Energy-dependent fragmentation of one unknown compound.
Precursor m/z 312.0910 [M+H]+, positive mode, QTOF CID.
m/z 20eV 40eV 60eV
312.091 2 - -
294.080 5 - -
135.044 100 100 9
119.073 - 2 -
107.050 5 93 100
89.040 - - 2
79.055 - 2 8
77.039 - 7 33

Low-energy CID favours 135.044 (C8H7O2+), whereas high-energy CID favours 107.050 (C7H7O+).
Neutral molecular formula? C14H17NO5S. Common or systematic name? 4-{[1-(1,1-dioxo-1lambda6-thiolan-2-yl)-N-methylformamido]methyl}benzoic acid. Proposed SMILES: CN(Cc1ccc(C(=O)O)cc1)C(=O)C1CCCS1(=O)=O.
